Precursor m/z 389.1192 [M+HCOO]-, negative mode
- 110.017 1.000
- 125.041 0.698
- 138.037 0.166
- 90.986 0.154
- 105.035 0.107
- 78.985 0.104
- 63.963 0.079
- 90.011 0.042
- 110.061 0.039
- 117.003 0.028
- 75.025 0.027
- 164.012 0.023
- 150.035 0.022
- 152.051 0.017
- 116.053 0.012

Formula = C15H21FN2O4S
Smiles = COc1ccc(CN(C)C(=O)NCC2CCS(=O)(=O)C2)cc1F
Instrument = Bruker timsTOF Pro 2
Collision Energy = 60 eV
Ccs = 189.7
